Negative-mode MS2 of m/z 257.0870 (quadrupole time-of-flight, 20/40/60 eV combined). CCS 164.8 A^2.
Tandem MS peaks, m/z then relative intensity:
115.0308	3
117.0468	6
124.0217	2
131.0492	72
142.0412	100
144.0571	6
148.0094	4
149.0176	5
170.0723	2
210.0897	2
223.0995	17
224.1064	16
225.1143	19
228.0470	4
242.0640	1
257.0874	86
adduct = [M-H]-
precursor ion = C13H13N4S-
formula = C13H14N4S
rdbe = 9
smiles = CCc1nc(CNc2nc3ccccc3[nH]2)cs1
